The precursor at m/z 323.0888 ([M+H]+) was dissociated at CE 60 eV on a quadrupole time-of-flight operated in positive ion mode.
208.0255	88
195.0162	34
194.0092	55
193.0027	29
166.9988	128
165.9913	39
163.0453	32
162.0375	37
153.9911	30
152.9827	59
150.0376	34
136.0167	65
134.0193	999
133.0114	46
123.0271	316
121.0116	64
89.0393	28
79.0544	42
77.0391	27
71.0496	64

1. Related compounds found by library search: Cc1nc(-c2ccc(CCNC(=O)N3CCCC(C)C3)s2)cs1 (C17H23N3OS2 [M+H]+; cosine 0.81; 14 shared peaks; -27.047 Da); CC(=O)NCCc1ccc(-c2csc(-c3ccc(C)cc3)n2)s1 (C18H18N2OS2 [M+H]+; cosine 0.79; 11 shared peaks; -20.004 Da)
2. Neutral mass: 322.0810
3. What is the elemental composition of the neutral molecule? C15H18N2O2S2
4. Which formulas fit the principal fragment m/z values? 208.0255 C10H10NS2+, 194.0092 C9H8NS2+, 163.0453 C9H9NS+, 162.0375 C9H8NS+, 150.0376 C8H8NS+, 71.0496 C4H7O+
5. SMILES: Cc1nc(-c2ccc(CCNC(=O)C3CCCO3)s2)cs1
